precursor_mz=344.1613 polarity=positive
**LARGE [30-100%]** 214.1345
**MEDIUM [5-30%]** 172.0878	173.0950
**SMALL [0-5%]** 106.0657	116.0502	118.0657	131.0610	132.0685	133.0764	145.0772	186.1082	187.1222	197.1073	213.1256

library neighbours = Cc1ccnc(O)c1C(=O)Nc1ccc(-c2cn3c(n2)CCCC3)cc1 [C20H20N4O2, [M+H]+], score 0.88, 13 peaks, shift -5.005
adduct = [M+H]+
neutral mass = 343.1532
candidate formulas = C12H27Cl2N5O2 (-0.5 ppm), C18H21N3O4 (+2.4 ppm), C13H19F2N7O2 (-8.2 ppm), C11H26FN5O2S2 (+8.2 ppm); 50 CHNOPSFCl formulas within 10 ppm
formula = C18H21N3O4
fragments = 214.1345 C13H16N3+; 172.0878 C10H10N3+
rdbe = 10
groups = carboxylic acid, amide, methoxy, benzene ring, imidazole
smiles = COC(C)(C(=O)O)C(=O)Nc1cccc(-c2cn3c(n2)CCCC3)c1
name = 2-[(3-{5H,6H,7H,8H-imidazo[1,2-a]pyridin-2-yl}phenyl)carbamoyl]-2-methoxy-2-methylacetic acid
instrument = Bruker timsTOF Pro 2
collision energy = 60 eV
ccs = 192.3
